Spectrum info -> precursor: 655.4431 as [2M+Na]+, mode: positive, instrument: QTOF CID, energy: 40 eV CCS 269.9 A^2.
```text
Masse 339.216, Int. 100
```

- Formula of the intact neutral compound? C18H28N4O
- Ion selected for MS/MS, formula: C36H56N8NaO2+
